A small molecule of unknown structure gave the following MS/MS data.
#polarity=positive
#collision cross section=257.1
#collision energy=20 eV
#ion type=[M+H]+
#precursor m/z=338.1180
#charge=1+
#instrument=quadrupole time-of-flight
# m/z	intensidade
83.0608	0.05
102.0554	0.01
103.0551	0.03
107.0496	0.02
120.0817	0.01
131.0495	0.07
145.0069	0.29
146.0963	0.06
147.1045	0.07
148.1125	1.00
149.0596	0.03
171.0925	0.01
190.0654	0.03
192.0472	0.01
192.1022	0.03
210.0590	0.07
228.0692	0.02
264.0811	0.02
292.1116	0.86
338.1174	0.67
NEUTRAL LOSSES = CH2O2 (formic acid (or H2O + CO)) to 292.1116
FORMULA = C15H19N3O4S
SMILES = n1cc(S(=O)(=O)N(CC)C(Cc2ccccc2)C(=O)O)cn1C
